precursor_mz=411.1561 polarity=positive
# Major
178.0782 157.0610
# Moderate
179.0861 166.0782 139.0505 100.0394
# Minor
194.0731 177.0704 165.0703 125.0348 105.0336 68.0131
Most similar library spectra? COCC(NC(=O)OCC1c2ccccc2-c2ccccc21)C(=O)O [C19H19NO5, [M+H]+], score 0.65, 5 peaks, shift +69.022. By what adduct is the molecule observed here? [M+H]+. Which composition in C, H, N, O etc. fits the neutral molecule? C22H22N2O6. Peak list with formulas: 179.0861 C14H11+, 178.0782 C14H10+, 166.0782 C13H10+, 157.0610 C6H9N2O3+, 139.0505 C6H7N2O2+. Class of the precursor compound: Diphenylmethanes. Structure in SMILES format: COc1cc(OC)nc(OC(C(=O)O)C(OC)(c2ccccc2)c2ccccc2)n1. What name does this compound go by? Darusentan. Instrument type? Orbitrap ID-X. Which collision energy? 60% (normalized).
